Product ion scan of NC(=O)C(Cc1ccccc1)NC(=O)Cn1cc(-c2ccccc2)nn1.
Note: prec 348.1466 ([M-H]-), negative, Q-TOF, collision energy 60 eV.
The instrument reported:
82.017 36
89.039 35
98.013 56
101.040 33
116.050 54
117.046 100
118.066 12
130.068 7
144.057 90
151.041 7
173.074 5
185.071 5
